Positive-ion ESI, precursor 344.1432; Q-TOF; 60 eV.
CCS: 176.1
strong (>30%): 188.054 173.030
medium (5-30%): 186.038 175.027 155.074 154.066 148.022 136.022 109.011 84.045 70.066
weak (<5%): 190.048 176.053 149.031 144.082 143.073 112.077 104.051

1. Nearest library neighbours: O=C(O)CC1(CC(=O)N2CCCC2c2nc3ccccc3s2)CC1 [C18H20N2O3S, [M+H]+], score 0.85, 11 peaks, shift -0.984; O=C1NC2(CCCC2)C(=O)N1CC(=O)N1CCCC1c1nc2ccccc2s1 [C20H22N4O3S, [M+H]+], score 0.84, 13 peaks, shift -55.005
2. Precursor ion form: [M+H]+
3. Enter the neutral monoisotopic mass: 343.1354
4. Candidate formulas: C18H21N3O2S (+1.4 ppm), C10H25N5O4S2 (+3.3 ppm), C16H20F3N3S (+8.5 ppm), C7H18F5N7O3 (-9.3 ppm); 59 CHNOPSFCl formulas within 10 ppm
5. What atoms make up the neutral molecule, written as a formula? C18H21N3O2S
6. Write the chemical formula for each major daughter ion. 188.054 C11H10NS+; 186.038 C11H8NS+; 173.030 C10H7NS+; 136.022 C7H6NS+; 70.066 C4H8N+
7. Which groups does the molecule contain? amide, lactam, benzene ring, pyrrolidine, thiazole
8. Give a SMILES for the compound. n1c(C2CCCN2C(=O)C2CC(=O)N(CC)C2)sc2ccccc12
